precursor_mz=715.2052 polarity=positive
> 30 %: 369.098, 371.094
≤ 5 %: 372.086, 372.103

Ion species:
[2M+Na]+
What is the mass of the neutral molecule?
346.1084
What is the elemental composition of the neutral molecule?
C18H19ClN2O3
Instrument:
Bruker timsTOF Pro 2
Collision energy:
40 eV
Collision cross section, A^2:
277.5
